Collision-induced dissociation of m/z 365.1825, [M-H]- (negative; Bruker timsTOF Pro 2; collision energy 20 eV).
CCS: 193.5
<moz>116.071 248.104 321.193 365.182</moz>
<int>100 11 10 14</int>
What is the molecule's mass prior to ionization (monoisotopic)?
366.1903
Candidate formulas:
C17H26N4O5 (-1.5 ppm), C13H22F4N8 (-1.6 ppm), C23H24F2N2 (-2.7 ppm), C16H27N6O2P (-9.7 ppm); 52 CHNOPSFCl formulas within 10 ppm
What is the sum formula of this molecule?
C17H26N4O5
Formula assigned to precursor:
C17H25N4O5-
So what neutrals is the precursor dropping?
CO2 (carbon dioxide) to 321.193
Key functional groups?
carboxylic acid; amide; morpholine; pyrimidine
Best-matching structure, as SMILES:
CCCN(CC(=O)O)C(=O)CCc1c(C)nc(N2CCOCC2)[nH]c1=O
